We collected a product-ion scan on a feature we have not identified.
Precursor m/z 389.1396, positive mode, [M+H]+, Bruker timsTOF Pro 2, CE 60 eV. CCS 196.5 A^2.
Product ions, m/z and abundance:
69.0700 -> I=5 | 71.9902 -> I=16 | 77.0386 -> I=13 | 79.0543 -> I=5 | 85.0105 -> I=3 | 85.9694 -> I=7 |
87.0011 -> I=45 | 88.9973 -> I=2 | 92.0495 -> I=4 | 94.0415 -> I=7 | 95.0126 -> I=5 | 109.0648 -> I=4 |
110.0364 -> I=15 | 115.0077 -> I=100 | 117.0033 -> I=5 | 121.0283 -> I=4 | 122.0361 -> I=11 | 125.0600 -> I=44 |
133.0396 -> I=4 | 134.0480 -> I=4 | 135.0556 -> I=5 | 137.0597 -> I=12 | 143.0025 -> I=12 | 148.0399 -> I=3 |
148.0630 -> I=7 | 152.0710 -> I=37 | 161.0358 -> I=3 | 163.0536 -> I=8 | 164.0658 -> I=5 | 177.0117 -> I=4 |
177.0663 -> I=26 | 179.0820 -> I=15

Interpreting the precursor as [M+H]+ gives M = 389.1396 - 1.0073, i.e. 388.1323 Da.
Candidate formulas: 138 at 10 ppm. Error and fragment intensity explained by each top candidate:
C17H20N6O3S +1.5 ppm, 100%
C14H21FN6O4S -1.5 ppm, 100%
C15H25N4O4PS -2.8 ppm, 100%
C14H24ClF3N4OS +3.0 ppm, 95%
Equal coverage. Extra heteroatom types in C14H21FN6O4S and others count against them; C17H20N6O3S stands (+1.5 ppm, RDBE 11).
Explaining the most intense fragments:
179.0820 C9H11N2O2+, loss of C8H10N4OS
177.0663 C9H9N2O2+, loss of C8H12N4OS
125.0600 C7H9O2+, loss of C10H12N6OS
115.0077 C2H3N4S+, loss of C15H18N2O3
87.0011 C2H3N2S+, loss of C15H18N4O3
Substructures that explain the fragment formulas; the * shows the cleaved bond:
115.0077 *CSc1nnnn1*
The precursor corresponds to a C17H20N6O3S species with structure COc1ccc(-c2noc(CSc3nnnn3C3CCCC3)n2)cc1OC.
